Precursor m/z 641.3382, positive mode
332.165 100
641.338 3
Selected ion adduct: [2M+Na]+. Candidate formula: C17H24FNO3. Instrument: Bruker timsTOF Pro 2. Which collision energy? 20 eV. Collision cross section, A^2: 245.4.
